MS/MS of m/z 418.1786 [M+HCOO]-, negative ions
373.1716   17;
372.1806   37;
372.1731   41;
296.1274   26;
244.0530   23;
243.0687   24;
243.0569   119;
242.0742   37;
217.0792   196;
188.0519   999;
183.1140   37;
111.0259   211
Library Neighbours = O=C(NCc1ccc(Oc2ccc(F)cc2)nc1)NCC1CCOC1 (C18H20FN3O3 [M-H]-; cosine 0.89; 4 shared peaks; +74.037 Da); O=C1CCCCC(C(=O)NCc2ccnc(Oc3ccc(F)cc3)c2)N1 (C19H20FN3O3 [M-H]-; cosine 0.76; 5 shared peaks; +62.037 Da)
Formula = C20H24FN3O3
Precursor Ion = C21H25FN3O5-
Fragments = 217.0792 C12H10FN2O-, 188.0519 C11H7FNO-, 111.0259 C6H4FO-
Rdbe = 10
Groups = urea, benzene ring, pyridine, aryl fluoride
Smiles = c1cc(CNC(=O)NC2CCOC(C)(C)C2)cnc1Oc1ccc(F)cc1
Instrument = Bruker timsTOF Pro 2
Collision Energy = 40 eV
Ccs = 211.4
